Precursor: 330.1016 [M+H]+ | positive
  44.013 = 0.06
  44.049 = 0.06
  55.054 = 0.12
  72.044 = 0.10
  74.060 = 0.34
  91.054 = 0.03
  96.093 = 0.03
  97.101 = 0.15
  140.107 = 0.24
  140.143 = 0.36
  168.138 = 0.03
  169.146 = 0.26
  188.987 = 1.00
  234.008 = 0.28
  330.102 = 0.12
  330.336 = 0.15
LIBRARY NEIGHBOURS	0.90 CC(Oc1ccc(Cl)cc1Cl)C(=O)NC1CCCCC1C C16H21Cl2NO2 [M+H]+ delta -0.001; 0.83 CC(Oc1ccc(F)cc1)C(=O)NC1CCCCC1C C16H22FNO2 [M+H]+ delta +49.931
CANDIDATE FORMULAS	C13H9F2N9 (-1.7 ppm), C16H21Cl2NO2 (-1.9 ppm), C14H19NO6S (+3.1 ppm), C12H21F2NO3S2 (+3.7 ppm), C16H16N3O3P (+4.2 ppm); 30 CHNOPSFCl formulas within 5 ppm
FORMULA	C16H21Cl2NO2
PRECURSOR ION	C16H22Cl2NO2+
FRAGMENTS	234.008 C9H10Cl2NO2+, 188.987 C8H7Cl2O+, 169.146 C10H19NO+, 140.143 C9H18N+, 74.060 C3H8NO+
GROUPS	amide, benzene ring, aryl chloride
SMILES	CC(Oc1ccc(Cl)cc1Cl)C(=O)NC1CCCCCC1
NAME	N-cycloheptyl-2-(2,4-dichlorophenoxy)propanamide
INSTRUMENT	Orbitrap ID-X
COLLISION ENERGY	NCE 30%
